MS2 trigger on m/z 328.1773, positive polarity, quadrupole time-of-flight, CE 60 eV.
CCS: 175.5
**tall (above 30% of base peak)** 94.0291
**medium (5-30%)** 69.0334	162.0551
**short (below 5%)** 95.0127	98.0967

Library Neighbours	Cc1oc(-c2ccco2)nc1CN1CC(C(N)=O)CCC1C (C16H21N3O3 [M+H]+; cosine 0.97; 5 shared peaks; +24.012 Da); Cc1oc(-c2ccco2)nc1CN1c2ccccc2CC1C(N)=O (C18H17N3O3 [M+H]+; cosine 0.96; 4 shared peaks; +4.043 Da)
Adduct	[M+H]+
Neutral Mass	327.1695
Candidate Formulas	C14H30FNO2S2 (-0.5 ppm), C17H21N5O2 (+1.5 ppm), C15H26N3O3P (-3.5 ppm); 30 CHNOPSFCl formulas within 10 ppm
Formula	C17H21N5O2
Groups	tertiary amine, piperidine, furan
Smiles	N1(Cc2nc(-c3ccco3)oc2C)CCCC(Cn2cncn2)C1
